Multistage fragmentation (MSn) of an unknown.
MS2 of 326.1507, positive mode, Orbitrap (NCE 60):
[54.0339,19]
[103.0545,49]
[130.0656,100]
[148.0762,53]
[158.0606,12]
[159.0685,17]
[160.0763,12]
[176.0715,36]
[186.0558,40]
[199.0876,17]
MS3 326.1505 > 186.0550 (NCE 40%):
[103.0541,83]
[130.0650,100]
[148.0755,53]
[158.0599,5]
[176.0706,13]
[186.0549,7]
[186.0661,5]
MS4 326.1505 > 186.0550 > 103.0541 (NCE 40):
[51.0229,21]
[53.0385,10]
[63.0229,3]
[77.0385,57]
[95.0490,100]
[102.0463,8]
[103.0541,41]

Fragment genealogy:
C18H20N3O3+ -(C7H12N2O)-> C11H8NO2+
Question: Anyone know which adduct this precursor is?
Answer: [M+H]+
Question: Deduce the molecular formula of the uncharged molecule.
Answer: C18H19N3O3
Question: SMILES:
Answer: CCc1nocc1CN(C)C(=O)c1ccc2c(C)cc(=O)[nH]c2c1
